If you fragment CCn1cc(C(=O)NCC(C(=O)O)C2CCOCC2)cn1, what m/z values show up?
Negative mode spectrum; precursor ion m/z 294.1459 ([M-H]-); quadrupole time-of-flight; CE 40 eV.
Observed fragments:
65.999 0.026; 95.060 0.143; 110.038 0.049; 138.067 1.000; 143.071 0.209
Ion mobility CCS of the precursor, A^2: 175.6
